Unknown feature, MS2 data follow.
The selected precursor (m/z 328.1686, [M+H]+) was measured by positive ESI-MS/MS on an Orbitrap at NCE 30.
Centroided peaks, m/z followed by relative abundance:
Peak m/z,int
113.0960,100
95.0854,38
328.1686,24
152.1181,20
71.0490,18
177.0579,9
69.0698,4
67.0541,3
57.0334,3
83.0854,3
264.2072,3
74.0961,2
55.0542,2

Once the [M+H]+ adduct is accounted for, M = 328.1686 - 1.0073 = 327.1613 Da.
Mass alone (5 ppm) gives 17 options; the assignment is C15H25N3O3S, error -1.0 ppm, RDBE 5.
Explaining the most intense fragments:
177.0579 C7H13O3S+, loss of C8H13N3
152.1181 C8H14N3+, loss of C7H12O3S
113.0960 C7H13O+, loss of C8H13N3O2S
95.0854 C7H11+, loss of C8H15N3O3S
71.0490 C4H7O+, loss of C11H19N3O2S
69.0698 C5H9+, loss of C10H17N3O3S
67.0541 C5H7+, loss of C10H19N3O3S
57.0334 C3H5O+, loss of C12H21N3O2S
All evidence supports C15H25N3O3S with the connectivity O=S(=O)(CCC1CCCOC1)N1CCCC(c2ccn[nH]2)C1.
